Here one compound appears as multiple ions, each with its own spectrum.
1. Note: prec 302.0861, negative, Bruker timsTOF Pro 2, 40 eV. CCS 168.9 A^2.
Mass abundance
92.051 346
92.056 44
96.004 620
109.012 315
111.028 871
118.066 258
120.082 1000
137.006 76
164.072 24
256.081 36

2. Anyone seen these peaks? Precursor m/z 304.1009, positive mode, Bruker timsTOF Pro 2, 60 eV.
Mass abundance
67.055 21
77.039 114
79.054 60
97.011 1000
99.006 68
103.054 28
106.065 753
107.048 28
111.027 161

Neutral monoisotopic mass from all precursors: 303.0934 from 302.0861 as [M-H]-, 303.0936 from 304.1009 as [M+H]+.
Which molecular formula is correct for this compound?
C16H17NO3S
Fragment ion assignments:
from the [M-H]- precursor, 120.082 C8H10N-; 111.028 C6H7S-; 109.012 C6H5S-; 96.004 C5H4S-; 92.051 C6H6N-
Assigned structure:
O=C(O)CCc1ccc(NC(=O)CCc2ccsc2)cc1
